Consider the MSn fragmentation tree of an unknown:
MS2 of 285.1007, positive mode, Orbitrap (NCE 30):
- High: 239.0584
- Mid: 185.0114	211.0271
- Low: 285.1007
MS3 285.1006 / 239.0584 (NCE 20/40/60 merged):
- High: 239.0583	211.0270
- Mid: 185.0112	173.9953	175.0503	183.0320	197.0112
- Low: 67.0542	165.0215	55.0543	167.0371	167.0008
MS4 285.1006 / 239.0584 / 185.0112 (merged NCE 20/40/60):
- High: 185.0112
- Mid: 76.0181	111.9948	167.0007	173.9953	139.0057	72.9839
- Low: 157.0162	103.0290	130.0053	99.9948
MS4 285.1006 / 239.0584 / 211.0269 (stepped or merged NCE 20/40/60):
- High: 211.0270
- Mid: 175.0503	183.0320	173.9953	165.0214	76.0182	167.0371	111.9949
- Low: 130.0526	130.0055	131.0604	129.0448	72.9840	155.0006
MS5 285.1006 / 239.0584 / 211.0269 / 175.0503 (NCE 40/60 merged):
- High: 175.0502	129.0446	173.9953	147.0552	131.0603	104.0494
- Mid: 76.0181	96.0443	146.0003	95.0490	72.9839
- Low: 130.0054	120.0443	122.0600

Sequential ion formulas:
C13H18ClN2O3+, minus C2H6O gives C11H12ClN2O2+, minus C4H6 gives C7H6ClN2O2+
C13H18ClN2O3+, minus C2H6O gives C11H12ClN2O2+, minus C2H4 gives C9H8ClN2O2+, minus ClH gives C9H7N2O2+
ADDUCT	[M+H]+
FORMULA	C13H17ClN2O3
SMILES	CCOC1CCCN(c2ncc(C(=O)O)cc2Cl)C1
